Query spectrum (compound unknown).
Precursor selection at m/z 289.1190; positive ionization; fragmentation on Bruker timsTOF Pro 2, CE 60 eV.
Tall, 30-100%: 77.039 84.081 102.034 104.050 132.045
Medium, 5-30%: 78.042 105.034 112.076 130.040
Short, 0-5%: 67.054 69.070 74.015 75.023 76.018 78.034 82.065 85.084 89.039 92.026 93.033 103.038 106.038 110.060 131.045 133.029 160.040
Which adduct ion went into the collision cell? [M+H]+. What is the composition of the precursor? C15H17N2O4+. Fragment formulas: 132.045 C8H6NO+, 112.076 C6H10NO+, 105.034 C7H5O+, 104.050 C7H6N+, 102.034 C7H4N+, 84.081 C5H10N+, 77.039 C6H5+, 75.023 C6H3+. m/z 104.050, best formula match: C7H6N+. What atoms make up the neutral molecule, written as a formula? C15H16N2O4. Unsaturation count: 9. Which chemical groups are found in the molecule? carboxylic acid; amide; benzene ring; piperidine. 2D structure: c1(CC(=O)N2CCCC(C(=O)O)C2)noc2ccccc12.
